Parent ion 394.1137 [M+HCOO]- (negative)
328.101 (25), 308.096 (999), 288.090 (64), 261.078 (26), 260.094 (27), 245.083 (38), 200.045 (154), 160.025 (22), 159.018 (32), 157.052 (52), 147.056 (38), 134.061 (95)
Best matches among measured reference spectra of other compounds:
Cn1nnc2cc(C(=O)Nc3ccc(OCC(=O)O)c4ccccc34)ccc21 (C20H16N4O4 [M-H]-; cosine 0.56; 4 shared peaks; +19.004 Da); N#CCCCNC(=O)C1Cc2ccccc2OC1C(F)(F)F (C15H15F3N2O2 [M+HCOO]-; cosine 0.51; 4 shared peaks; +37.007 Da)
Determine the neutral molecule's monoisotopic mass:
349.1150
Chemical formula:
C16H14F3N5O
Annotate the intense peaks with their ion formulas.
308.096 C16H11FN5O-, 288.090 C16H10N5O-, 200.045 C8H5F3N3-, 147.056 C8H7N2O-, 134.061 C8H8NO-
Which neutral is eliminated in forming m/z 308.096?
CH4F2O2
Contained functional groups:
amide; secondary amine; benzene ring; pyridine; trifluoromethyl
Annotation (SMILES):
NC(=O)C(NCc1nnc2ccc(C(F)(F)F)cn12)c1ccccc1
Instrument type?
Bruker timsTOF Pro 2
Collision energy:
stepped 20/40/60 eV
Collision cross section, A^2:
181.6
